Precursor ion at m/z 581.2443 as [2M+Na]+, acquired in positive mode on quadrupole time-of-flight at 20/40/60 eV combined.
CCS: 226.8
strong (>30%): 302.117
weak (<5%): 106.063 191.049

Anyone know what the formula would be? C15H18FNO3. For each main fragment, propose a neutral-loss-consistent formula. 302.117 C15H18FNNaO3+. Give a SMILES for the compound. O=C(CCc1ccccc1F)NC1(C(=O)O)CCCC1.
